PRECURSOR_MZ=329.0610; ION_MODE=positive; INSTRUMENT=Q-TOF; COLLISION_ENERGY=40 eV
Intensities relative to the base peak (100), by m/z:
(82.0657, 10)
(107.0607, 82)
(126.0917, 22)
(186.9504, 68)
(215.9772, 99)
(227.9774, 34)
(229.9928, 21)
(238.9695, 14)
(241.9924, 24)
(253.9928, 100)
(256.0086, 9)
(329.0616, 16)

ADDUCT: [M+H]+
NEUTRAL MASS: 328.0535
PRECURSOR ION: C12H18BrN4O2+
FRAGMENTS: 253.9928 C9H9BrN3O+; 241.9924 C8H9BrN3O+; 229.9928 C7H9BrN3O+; 227.9774 C7H7BrN3O+; 215.9772 C6H7BrN3O+; 186.9504 C5H4BrN2O+; 126.0917 C7H12NO+; 107.0607 C6H7N2+
NEUTRAL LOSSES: C4H9NO (morpholine) to 241.9924
FORMULA: C12H17BrN4O2
RDBE: 6
GROUPS: methoxy, tertiary amine, morpholine, pyrrolidine, pyrimidine, aryl bromide
SMILES: COc1nc(N2CC3OCCN(C)C3C2)ncc1Br
NAME: 2-[(4aS,7aR)-4-methyl-octahydropyrrolo[3,4-b][1,4]oxazin-6-yl]-5-bromo-4-methoxypyrimidine
